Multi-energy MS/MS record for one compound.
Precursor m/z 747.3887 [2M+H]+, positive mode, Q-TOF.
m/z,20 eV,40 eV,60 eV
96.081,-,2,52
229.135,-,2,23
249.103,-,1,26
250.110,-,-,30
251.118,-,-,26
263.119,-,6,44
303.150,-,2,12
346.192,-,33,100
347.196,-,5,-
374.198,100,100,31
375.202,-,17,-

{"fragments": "374.198 C22H24N5O+, 250.110 C14H12N5+, 96.081 C6H10N+", "formula": "C22H23N5O", "smiles": "Cc1ccc(-n2cc(C(=O)N3CC4CCCN4Cc4ccccc43)nn2)cc1"}
